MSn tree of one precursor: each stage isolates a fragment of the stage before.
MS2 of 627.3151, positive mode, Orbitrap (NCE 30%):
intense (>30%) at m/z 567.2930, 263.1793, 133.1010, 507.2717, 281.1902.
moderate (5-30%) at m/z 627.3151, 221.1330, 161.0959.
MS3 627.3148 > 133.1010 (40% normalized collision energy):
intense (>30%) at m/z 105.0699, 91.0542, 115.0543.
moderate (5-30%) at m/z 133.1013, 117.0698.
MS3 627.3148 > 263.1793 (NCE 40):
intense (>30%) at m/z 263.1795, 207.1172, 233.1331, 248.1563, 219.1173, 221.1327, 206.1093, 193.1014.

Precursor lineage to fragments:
C33H48NaO10+ -(C23H35NaO10)-> C10H13+
Q: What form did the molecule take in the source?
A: [M+Na]+
Q: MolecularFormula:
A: C33H48O10
Q: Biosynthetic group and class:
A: Terpenoids > Diterpenoids > Taxane diterpenoids
Q: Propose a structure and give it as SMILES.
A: C=C1C(OC(C)=O)CCC2(C)C(OC(C)=O)C(OC(C)=O)C3=C(C)CC(OC(=O)C(C)CC)C(C(OC(C)=O)C12)C3(C)C
Q: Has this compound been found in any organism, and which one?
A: Taxus wallichiana
